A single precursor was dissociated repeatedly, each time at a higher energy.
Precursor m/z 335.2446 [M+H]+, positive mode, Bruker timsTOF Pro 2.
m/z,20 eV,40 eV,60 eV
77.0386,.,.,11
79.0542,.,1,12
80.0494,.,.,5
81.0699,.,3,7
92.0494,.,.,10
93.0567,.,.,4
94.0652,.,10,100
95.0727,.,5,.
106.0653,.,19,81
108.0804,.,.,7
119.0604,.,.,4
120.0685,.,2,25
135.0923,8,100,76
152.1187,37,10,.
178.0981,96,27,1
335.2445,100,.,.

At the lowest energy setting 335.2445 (C18H31N4O2+) is the base peak; at the highest, 94.0652 (C6H8N+) is.
1. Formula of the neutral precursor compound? C18H30N4O2
2. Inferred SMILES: N(C(=O)NCc1cccc(N(C)C)n1)C1CC(OC(C)C)C1(C)C
